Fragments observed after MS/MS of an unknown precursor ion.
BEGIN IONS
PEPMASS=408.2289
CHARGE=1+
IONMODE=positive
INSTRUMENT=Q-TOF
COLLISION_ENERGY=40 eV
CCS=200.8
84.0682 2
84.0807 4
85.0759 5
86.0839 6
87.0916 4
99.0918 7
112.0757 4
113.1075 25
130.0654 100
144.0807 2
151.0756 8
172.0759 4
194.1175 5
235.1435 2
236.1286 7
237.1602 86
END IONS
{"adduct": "[M+H]+", "formula": "C24H29N3O3", "smiles": "COc1ccc(OCCN2CCN(C(=O)CCc3c[nH]c4ccccc34)CC2)cc1"}
